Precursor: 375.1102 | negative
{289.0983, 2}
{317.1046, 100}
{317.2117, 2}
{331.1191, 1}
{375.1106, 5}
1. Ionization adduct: [M-H]-
2. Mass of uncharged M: 376.1172
3. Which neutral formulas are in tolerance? C20H16N4O4 (+0.9 ppm), C11H15F3N10S (+5.5 ppm), C20H17ClN6 (-7.6 ppm); 128 CHNOPSFCl formulas within 10 ppm
4. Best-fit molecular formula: C20H16N4O4
5. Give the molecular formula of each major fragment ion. 317.1046 C18H13N4O2-
6. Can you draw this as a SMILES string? c1c(C(=O)Nc2ccc(OCC(=O)O)c3ccccc23)ccc2c1nnn2C
7. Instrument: Bruker timsTOF Pro 2
8. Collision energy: 20 eV
9. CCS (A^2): 180.2
